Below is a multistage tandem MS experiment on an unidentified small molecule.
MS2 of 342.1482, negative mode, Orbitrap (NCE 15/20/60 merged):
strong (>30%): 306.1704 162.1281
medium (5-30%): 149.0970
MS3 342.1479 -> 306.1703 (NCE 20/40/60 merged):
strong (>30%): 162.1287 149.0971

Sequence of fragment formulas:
C17H25ClNO4- -(ClH)-> C17H24NO4-
adduct	[M+Cl]-
formula	C17H25NO4
smiles	CC(Oc1cccc(C(C)(C)C)c1)C(=O)N(C)CCC(=O)O
